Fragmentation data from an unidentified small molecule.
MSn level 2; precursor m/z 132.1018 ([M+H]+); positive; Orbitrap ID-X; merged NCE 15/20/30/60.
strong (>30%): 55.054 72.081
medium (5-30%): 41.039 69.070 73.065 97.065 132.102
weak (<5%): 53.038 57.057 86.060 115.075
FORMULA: C6H13NO2
SMILES: C(C(=O)O)C(N)C(C)C
NAME: 3-amino-4-methylpentanoic acid
